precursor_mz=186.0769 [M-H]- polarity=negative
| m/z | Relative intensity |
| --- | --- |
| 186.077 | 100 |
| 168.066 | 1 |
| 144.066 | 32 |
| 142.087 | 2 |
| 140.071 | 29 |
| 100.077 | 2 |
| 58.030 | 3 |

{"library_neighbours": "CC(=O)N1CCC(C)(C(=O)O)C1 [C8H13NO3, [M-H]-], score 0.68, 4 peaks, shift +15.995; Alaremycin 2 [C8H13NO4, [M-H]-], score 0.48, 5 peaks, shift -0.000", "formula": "C8H13NO4", "fragments": "144.066 C6H10NO3-; 140.071 C7H10NO2-; 58.030 C2H4NO-", "rdbe": "3", "smiles": "OC(=O)C1(O)CCCN(C(C)=O)C1", "name": "1-acetyl-3-hydroxypiperidine-3-carboxylic acid", "instrument": "Orbitrap ID-X", "collision_energy": "20% (normalized)"}
